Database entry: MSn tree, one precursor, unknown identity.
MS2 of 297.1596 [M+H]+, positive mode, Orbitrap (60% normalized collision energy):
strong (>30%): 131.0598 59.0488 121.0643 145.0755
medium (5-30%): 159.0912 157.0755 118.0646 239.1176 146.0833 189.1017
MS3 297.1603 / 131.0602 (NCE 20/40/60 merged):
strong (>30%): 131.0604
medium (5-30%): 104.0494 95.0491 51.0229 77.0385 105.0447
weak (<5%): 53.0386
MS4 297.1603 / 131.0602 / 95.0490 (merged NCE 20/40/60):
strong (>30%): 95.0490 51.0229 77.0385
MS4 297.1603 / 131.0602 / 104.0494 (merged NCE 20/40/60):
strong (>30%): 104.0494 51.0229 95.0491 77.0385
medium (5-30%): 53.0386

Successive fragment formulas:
C18H21N2O2+, minus C10H14O2 gives C8H7N2+, minus CHN gives C7H6N+
{"formula": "C18H20N2O2", "smiles": "COCCn1c(Cc2ccc(OC)cc2)nc2ccccc21"}
